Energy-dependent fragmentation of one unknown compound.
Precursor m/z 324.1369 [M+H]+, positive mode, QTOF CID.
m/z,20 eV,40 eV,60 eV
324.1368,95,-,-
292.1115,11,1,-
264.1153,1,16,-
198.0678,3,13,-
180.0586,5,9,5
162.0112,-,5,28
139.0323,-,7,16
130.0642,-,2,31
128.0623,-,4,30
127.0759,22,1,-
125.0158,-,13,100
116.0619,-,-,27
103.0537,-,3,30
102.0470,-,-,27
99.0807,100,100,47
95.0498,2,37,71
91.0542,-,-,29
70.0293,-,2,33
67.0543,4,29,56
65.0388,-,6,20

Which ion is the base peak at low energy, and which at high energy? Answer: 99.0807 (C6H11O+) and 125.0158 (C7H6Cl+), respectively.
1. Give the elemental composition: C17H22ClNO3
2. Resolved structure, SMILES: COCC1(C(=O)N2CCOC(c3cccc(Cl)c3)C2)CCC1
3. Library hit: 2-(3-chlorophenyl)-4-[1-(methoxymethyl)cyclobutanecarbonyl]morpholine
